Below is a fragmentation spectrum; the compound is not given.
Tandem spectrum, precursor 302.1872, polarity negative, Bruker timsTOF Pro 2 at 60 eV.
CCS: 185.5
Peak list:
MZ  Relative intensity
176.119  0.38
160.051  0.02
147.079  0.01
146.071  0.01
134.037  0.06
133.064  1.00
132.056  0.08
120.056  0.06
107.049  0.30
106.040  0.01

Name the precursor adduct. [M-H]-. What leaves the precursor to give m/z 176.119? C7H10O2. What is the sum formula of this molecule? C17H25N3O2. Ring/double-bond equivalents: 7. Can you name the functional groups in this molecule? amide, aniline nitrogen, pyridine, piperidine. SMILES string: CCC1OCCC1C(=O)Nc1ccc(N2CCCCC2)nc1. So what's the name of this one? rac-(2R,3S)-2-ethyl-N-[6-(piperidin-1-yl)pyridin-3-yl]oxolane-3-carboxamide.
